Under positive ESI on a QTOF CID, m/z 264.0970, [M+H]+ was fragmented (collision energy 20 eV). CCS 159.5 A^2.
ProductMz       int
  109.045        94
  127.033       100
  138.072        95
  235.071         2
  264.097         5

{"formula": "C13H14FN3S", "groups": "secondary amine, benzene ring, aryl fluoride", "smiles": "Fc1ccccc1CNCc1nnc(C2CC2)s1", "name": "[(5-cyclopropyl-1,3,4-thiadiazol-2-yl)methyl][(2-fluorophenyl)methyl]amine"}
